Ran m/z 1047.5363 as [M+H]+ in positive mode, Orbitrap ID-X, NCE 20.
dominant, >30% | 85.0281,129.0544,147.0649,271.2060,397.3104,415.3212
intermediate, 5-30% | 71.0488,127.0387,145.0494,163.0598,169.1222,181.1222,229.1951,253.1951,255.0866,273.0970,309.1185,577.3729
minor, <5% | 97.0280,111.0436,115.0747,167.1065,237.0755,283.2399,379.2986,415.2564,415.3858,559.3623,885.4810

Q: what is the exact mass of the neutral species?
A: 1046.5298
Q: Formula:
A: C51H82O22
Q: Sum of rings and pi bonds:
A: 11
Q: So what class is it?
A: Lipids and lipid-like molecules > Steroids and steroid derivatives
Q: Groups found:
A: alcohol; glycoside; steroid-type tetracycle
Q: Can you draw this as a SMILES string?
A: CC1=C(CCC(C)COC2OC(CO)C(O)C(O)C2O)OC2CC3C4CC=C5CC(OC6OC(CO)C(O)C(OC7OC(CO)C(O)C(O)C7O)C6OC6OC(C)C(O)C(O)C6O)CCC5(C)C4CCC3(C)C12
Q: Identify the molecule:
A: Pseudoprotogracillin
Q: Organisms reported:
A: Dioscorea futschauensis
